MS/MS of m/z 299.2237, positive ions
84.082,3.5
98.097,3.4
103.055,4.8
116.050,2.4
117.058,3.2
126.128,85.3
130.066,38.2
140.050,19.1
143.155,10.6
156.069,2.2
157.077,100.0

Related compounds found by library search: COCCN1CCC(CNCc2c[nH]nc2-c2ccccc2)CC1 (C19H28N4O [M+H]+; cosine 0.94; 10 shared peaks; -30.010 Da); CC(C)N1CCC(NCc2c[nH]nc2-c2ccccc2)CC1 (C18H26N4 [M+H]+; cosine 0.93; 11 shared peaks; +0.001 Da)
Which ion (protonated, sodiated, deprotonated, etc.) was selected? [M+H]+
What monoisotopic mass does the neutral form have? 298.2157
Predicted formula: C18H26N4
Sum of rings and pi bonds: 8
In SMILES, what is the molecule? CCCN1CCC(NCc2c[nH]nc2-c2ccccc2)CC1
Instrument: Bruker timsTOF Pro 2
Energy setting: 40 eV
CCS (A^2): 169.0
